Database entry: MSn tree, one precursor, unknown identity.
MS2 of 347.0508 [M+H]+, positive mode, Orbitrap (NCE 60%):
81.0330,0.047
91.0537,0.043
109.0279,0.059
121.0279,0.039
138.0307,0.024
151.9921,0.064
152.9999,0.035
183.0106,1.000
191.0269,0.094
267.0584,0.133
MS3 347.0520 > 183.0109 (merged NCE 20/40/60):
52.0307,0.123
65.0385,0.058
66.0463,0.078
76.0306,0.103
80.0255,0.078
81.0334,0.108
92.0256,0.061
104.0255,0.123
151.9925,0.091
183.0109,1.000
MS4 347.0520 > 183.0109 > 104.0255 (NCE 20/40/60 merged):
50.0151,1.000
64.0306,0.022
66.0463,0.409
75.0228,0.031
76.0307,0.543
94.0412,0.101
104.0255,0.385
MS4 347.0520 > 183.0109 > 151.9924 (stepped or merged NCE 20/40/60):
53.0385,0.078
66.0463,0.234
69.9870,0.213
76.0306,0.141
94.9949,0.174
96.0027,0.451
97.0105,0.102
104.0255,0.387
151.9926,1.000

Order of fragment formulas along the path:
C16H15N2O3S2+ -(C8H8N2S)-> C8H7O3S+ -(CH3O2S)-> C7H4O+
C16H15N2O3S2+ -(C8H8N2S)-> C8H7O3S+ -(CH3O)-> C7H4O2S+
Anyone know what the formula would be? C16H14N2O3S2. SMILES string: Cc1nc2cc(NC(=O)c3ccccc3S(C)(=O)=O)ccc2s1.
